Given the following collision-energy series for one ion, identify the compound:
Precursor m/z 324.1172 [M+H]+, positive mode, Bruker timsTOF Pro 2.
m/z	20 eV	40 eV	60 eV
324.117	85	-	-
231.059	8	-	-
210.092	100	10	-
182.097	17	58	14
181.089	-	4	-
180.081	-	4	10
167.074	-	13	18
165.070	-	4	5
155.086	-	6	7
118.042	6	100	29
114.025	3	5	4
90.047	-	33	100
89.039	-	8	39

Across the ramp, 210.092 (C14H12NO+) is the base peak at the low end and 90.047 (C7H6+) at the high end.
Formula: C18H17N3OS
Which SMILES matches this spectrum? Cn1ccnc1SCc1ccc(C(=O)Nc2ccccc2)cc1
Molecule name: 4-{[(1-methyl-1H-imidazol-2-yl)sulfanyl]methyl}-N-phenylbenzamide
